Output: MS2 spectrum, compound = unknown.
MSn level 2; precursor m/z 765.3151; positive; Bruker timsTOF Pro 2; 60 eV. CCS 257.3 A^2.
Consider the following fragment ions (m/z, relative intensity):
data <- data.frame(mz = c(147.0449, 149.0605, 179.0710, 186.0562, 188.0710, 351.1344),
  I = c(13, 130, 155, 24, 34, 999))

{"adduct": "[2M+H]+", "formula": "C21H22N2O5", "smiles": "COC(=O)c1cc(CNC(=O)c2cccc(N3CCCC3=O)c2)ccc1OC", "name": "methyl 2-methoxy-5-({[3-(2-oxopyrrolidin-1-yl)phenyl]formamido}methyl)benzoate"}
